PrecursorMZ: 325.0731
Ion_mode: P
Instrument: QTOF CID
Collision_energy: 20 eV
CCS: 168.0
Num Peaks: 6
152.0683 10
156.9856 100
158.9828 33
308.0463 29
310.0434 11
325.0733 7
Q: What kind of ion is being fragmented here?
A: [M+H]+
Q: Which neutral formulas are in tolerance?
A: C13H13ClF4N2O (+1.8 ppm), C19H16OS2 (+4.8 ppm), C9H20ClF2N2O2PS (+5.7 ppm); 88 CHNOPSFCl formulas within 10 ppm
Q: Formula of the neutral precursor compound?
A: C13H13ClF4N2O
Q: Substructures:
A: amide, primary amine, benzene ring, piperidine, trifluoromethyl, aryl fluoride, aryl chloride
Q: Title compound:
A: 1-(2-chloro-3-fluorobenzoyl)-6-(trifluoromethyl)piperidin-3-amine
Q: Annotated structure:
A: NC1CCC(C(F)(F)F)N(C(=O)c2cccc(F)c2Cl)C1
